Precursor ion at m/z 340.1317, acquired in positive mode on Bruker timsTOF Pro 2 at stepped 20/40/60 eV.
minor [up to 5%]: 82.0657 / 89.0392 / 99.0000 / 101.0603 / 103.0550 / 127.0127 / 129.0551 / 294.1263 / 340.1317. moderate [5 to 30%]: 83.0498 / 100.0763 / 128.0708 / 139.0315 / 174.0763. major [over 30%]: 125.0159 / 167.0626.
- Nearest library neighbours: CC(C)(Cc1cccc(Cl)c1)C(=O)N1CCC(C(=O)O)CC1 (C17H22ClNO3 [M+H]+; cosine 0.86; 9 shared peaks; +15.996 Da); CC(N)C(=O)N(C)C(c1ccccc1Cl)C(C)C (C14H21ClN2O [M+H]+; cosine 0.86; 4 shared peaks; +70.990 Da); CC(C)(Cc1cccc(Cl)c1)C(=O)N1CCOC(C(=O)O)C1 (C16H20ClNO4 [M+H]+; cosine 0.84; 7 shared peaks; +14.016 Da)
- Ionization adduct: [M+H]+
- What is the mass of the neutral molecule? 339.1237
- So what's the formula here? C17H22ClNO4
- Diagnostic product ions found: 125.0159 = chlorobenzyl
- SMILES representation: O=C(NC(c1ccc(Cl)cc1)C(C)C)C1CC(C)C(C(=O)O)O1
- What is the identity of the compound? rac-(2R,3R,5R)-5-{[1-(4-chlorophenyl)-2-methylpropyl]carbamoyl}-3-methyloxolane-2-carboxylic acid
